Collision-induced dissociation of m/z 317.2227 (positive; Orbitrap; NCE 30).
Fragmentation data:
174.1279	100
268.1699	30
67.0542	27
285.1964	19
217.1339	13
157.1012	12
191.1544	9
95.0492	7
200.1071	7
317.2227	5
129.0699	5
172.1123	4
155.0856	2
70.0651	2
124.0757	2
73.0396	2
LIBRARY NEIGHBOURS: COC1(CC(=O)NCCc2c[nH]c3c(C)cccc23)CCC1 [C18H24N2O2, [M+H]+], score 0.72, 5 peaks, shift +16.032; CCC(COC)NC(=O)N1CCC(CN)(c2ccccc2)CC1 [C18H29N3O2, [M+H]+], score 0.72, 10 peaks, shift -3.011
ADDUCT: [M+H]+
CANDIDATE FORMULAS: C12H28N8S (-1.1 ppm), C19H28N2O2 (+1.1 ppm), C16H29FN2O3 (-2.5 ppm), C14H29ClN6 (+3.8 ppm), C18H33ClO2 (-4.7 ppm); 7 CHNOPSFCl formulas within 5 ppm
FORMULA: C19H28N2O2
PRECURSOR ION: C19H29N2O2+
RDBE: 7
SMILES: COC1CCCC1C(=O)N1CCC(CN)(c2ccccc2)CC1
